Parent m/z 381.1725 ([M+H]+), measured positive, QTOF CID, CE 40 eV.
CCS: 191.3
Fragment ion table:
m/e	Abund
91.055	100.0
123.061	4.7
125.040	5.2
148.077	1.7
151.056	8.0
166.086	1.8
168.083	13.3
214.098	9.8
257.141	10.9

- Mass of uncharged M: 380.1649
- Molecular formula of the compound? C21H21FN4O2
- Moieties: urea; benzene ring; pyrazole; aryl fluoride
- Proposed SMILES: c1ccccc1Cn1nc(NC(=O)N2CCOc3ccc(F)cc3C2)cc1C
